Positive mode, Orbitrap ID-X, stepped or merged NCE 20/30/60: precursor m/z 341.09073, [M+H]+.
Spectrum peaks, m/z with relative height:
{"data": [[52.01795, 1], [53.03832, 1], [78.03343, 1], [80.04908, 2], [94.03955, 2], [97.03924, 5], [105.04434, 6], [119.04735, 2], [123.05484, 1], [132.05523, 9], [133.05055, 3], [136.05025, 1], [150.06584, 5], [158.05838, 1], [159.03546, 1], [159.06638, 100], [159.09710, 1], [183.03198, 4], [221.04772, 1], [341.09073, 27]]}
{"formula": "C16H13ClN6O", "smiles": "c12cc(Cl)ccc1oc(N(C)C1CN(c3nccnc3C#N)C1)n2"}
